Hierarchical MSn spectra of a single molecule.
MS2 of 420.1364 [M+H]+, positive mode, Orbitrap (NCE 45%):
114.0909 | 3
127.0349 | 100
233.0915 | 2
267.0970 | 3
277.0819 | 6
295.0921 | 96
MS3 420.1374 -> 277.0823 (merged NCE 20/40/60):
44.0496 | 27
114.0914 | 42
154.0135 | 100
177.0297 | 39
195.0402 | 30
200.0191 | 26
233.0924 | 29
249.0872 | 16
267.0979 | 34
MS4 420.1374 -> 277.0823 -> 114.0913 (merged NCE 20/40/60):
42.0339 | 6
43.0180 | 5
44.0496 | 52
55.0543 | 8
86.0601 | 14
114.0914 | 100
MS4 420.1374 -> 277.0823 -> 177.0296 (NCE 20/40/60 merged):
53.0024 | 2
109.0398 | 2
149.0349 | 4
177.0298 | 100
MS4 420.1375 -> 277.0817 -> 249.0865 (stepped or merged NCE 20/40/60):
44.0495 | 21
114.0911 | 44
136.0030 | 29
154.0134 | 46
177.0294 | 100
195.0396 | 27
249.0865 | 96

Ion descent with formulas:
C20H20F2N3O5+ -(C7H7F2N)-> C13H13N2O5+ -(CO)-> C12H13N2O4+
1. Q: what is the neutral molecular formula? C20H19F2N3O5
2. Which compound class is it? Organoheterocyclic compounds > Pyridines and derivatives > Pyridinecarboxylic acids and derivatives
3. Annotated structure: CC1CCOC2Cn3cc(C(=O)NCc4ccc(F)cc4F)c(=O)c(O)c3C(=O)N12
4. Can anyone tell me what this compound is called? Dolutegravir
